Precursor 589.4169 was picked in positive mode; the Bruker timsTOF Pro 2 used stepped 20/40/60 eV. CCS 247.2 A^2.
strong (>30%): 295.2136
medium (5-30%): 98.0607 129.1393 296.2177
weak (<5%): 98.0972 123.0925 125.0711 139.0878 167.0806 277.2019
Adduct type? [2M+H]+
What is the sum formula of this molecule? C15H26N4O2
MS2 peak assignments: 295.2136 C15H27N4O2+, 277.2019 C15H25N4O+, 129.1393 C7H17N2+, 123.0925 C7H11N2+, 98.0972 C6H12N+, 98.0607 C5H8NO+
Q: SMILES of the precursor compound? CCC1CN(C)CCN1C(=O)COc1c(C)nn(C)c1C
